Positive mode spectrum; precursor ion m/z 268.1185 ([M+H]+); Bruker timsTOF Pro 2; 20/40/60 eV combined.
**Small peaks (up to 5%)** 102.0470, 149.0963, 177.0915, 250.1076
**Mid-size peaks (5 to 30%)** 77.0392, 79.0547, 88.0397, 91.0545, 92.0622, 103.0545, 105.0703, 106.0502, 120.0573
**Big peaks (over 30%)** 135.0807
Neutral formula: C13H17NO5
Q: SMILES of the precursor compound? COc1cc(CC(=O)NC(CO)C(=O)O)ccc1C
